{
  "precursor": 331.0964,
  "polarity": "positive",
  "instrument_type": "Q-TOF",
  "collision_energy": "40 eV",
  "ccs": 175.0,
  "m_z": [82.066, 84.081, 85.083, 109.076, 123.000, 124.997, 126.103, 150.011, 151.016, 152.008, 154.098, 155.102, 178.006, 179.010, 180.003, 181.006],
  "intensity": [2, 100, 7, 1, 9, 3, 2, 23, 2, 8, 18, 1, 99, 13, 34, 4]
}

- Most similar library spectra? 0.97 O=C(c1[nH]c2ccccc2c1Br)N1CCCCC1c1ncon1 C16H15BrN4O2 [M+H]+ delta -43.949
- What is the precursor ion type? [M+H]+
- Exact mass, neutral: 330.0884
- Deduce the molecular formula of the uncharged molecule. C16H15ClN4O2
- Assign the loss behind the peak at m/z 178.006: C7H11N3O
- Telltale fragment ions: 84.081 = tetrahydropyridinium (piperidine type)
- Resolved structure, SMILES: O=C(c1cc2cc(Cl)ccc2[nH]1)N1CCCCC1c1ncon1
